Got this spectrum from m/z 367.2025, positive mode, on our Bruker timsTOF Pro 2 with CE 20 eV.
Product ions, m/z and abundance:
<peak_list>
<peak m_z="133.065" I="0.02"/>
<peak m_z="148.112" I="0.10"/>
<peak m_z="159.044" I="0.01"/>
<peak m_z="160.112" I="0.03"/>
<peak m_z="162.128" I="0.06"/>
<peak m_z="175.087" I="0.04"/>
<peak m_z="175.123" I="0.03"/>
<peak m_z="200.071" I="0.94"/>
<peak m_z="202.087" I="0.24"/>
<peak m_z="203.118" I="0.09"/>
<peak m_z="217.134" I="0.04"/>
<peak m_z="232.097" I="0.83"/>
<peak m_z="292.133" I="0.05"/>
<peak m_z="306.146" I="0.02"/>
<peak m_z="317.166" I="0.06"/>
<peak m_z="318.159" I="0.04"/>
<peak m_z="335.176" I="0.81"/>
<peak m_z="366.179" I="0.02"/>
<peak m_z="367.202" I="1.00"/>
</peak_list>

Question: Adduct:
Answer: [M+H]+
Question: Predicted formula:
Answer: C22H26N2O3
Question: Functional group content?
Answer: amide, methoxy, aniline nitrogen, benzene ring, furan
Question: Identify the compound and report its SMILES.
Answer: CCN(CCNC(=O)c1oc2ccccc2c1COC)c1cccc(C)c1
